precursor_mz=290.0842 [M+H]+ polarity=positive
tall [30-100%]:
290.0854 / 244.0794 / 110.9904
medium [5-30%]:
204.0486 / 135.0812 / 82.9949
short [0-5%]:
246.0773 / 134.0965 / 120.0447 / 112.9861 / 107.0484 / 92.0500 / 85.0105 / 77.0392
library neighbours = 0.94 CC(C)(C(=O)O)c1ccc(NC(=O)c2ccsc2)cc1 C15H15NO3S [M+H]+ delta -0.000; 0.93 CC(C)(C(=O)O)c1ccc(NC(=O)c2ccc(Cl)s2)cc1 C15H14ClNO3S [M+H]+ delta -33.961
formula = C15H15NO3S
fragments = 244.0794 C14H14NOS+; 204.0486 C11H10NOS+; 135.0812 C9H11O+; 110.9904 C5H3OS+; 82.9949 C4H3S+
groups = carboxylic acid, amide, benzene ring, thiophene
smiles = CC(C)(C(=O)O)c1ccc(NC(=O)c2cccs2)cc1
name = 2-methyl-2-[4-(thiophene-2-amido)phenyl]propanoic acid
instrument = Bruker timsTOF Pro 2
collision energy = stepped 20/40/60 eV
ccs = 170.9
